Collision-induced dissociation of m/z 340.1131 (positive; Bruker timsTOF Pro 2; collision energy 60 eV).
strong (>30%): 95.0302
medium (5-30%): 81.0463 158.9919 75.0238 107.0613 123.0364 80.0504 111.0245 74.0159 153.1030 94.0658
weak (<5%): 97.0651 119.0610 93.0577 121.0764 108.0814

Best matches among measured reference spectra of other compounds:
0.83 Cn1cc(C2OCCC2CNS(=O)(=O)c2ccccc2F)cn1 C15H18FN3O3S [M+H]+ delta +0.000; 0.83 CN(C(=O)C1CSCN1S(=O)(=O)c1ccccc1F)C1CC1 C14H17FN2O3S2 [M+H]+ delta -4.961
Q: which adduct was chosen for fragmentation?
[M+H]+
Write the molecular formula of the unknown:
C15H18FN3O3S
Major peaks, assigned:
158.9919 C6H4FO2S+; 97.0651 C6H9O+; 95.0302 C6H4F+
Ring/double-bond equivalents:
8
Elucidated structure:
O=S(=O)(NCC1CCCOC1c1cn[nH]c1)c1ccccc1F
